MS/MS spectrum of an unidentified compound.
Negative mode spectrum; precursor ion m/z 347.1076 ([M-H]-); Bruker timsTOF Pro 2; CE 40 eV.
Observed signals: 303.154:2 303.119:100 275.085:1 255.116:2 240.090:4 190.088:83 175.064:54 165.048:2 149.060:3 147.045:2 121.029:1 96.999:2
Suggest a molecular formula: C17H20N2O4S. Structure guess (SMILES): c1cc(OC)c(OC)cc1C1CCCN1Cc1nc(C(=O)O)cs1.
